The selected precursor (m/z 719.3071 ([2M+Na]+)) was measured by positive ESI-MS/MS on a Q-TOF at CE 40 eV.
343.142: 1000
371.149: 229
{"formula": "C20H20N4O2", "fragments": "343.142 C20H20N2NaO2+", "smiles": "c1ccccc1-c1nc(C(=O)NCCC2(CCC#C)N=N2)c(C2CC2)o1"}
